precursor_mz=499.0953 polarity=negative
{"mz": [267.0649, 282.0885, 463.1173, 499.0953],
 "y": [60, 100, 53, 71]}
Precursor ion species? [M+Cl]-. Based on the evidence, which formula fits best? C24H21ClN4O4. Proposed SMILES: COc1ccc(Cn2c(=O)c3ncccc3n(CC(=O)NCc3ccccc3Cl)c2=O)cc1. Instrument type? Orbitrap ID-X. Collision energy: stepped or merged NCE 15/20/60.
